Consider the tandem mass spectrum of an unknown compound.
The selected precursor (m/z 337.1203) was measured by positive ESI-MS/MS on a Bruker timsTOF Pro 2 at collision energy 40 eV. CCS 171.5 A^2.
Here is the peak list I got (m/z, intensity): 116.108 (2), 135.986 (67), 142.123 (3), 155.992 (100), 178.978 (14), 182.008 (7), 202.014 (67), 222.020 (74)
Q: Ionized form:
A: [M+H]+
Q: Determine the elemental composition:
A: C14H19F3N2O2S
Q: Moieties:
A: amide; tertiary amine; morpholine; thiophene; trifluoromethyl
Q: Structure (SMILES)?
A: CCC1CN(CCNC(=O)c2cscc2C(F)(F)F)CCO1
